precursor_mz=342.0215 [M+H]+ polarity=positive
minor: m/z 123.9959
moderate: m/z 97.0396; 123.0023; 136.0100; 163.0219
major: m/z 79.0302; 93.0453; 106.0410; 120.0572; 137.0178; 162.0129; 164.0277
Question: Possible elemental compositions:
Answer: C15H8ClN5OS (+1.2 ppm), C7H18Cl2N3O4PS (+2.8 ppm), C8H15F3NO4PS2 (+2.9 ppm), C21H5F2NS (+9.2 ppm); 108 CHNOPSFCl formulas within 10 ppm
Question: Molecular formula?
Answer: C15H8ClN5OS
Question: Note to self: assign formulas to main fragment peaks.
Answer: 164.0277 C7H6N3S+; 162.0129 C7H4N3S+
Question: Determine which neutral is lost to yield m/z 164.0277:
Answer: C8H3ClN2O
Question: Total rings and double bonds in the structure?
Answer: 14
Question: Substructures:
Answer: amide, nitrile, benzene ring, thiazole, pyrimidine, aryl chloride
Question: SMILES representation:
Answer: c1(C(=O)Nc2ccc(C#N)c(Cl)c2)cnc(-c2ncccn2)s1
Question: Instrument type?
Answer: Bruker timsTOF Pro 2
Question: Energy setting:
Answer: 60 eV
Question: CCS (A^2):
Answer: 181.9
